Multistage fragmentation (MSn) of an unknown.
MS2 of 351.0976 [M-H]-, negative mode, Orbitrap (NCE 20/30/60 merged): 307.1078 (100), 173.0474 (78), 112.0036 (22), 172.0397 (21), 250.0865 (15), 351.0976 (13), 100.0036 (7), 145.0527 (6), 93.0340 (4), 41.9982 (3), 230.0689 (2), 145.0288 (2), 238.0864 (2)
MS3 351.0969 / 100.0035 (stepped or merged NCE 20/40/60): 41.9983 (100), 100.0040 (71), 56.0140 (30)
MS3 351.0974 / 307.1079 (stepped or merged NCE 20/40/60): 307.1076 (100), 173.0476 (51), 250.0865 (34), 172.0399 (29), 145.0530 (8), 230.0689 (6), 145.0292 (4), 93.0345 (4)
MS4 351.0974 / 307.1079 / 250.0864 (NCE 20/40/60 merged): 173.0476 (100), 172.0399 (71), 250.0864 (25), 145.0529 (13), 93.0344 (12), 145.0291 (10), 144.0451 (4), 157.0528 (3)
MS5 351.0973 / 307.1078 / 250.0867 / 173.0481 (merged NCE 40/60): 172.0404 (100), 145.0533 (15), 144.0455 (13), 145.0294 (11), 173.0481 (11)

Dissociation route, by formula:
C19H15N2O5-, minus C16H13NO2 gives C3H2NO3-
C19H15N2O5-, minus CO2 gives C18H15N2O3-, minus C2H3NO gives C16H12NO2-, minus C6H5 gives C10H7NO2-
formula	C19H16N2O5
name	Roxadustat
smiles	Cc1nc(C(=O)NCC(=O)O)c(O)c2ccc(Oc3ccccc3)cc12
